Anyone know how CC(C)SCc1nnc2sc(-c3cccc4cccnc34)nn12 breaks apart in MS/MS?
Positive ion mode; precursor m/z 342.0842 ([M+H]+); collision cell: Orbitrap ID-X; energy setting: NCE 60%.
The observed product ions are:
56.9791: 7 <C2HS+>
62.0056: 6
83.9899: 99
114.0117: 5
154.0522: 5
155.0600: 100
172.0213: 24
186.0245: 7
